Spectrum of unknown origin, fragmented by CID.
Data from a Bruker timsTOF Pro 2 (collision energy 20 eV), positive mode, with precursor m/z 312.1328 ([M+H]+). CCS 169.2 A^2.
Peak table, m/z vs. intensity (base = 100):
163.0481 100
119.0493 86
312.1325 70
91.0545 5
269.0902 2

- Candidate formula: C15H16F3N3O
- Structural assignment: Cc1cccc(C(=O)N(C)Cc2nccn2CC(F)(F)F)c1
